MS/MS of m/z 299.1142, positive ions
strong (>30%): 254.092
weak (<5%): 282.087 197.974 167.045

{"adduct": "[M+H]+", "candidate_formulas": "C7H16ClFN8O2 (+0.2 ppm), C15H14N4O3 (+1.1 ppm), C9H20Cl2N6O (-2.2 ppm); 18 CHNOPSFCl formulas within 5 ppm", "formula": "C15H14N4O3", "fragments": "254.092 C14H12N3O2+", "smiles": "NC(=O)c1cccc(C(=O)NC(C(N)=O)c2ccccc2)n1", "instrument": "Orbitrap ID-X", "collision_energy": "NCE 15%"}
